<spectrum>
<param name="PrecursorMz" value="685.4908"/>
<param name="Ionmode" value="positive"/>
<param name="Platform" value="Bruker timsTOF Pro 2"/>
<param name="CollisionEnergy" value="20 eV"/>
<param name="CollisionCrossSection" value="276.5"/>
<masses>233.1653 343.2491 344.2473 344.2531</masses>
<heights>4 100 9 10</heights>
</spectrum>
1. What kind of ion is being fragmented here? [2M+H]+
2. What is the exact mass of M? 342.2420
3. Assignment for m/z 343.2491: C20H31N4O+
4. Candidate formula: C20H30N4O
5. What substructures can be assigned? secondary amine; tertiary amine; benzene ring; morpholine; pyrazole
6. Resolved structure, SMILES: N1(CC)CCOC(CNCc2cn(C)nc2CC)C1c1ccccc1
